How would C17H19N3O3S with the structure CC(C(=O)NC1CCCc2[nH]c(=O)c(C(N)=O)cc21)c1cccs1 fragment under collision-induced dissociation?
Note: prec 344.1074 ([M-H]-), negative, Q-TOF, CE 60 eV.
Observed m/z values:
{"mass": [116.0501,131.0384,143.0613,143.0673,144.0445,144.0536,146.0607,147.0598,169.0389,171.0569,189.0670], "int": [6.5,14.1,7.8,2.8,50.4,10.1,100.0,2.2,6.0,40.4,28.3], "ion": ["C8H6N-","C8H5NO-","C9H7N2-","","","","C9H8NO-","","C10H5N2O-","C10H7N2O-","C10H9N2O2-"]}
CCS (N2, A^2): 184.9
